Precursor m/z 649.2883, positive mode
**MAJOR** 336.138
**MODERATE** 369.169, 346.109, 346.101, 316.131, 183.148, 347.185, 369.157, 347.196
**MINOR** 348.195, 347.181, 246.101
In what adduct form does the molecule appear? [2M+Na]+
Which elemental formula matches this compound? C16H21F2NO3
Which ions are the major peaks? 336.138 C16H21F2NNaO3+
SMILES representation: COC1(C)CCCN(C(=O)c2cccc(OC(F)F)c2)CC1
Which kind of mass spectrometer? Bruker timsTOF Pro 2
Collision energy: 40 eV
CCS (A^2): 247.1
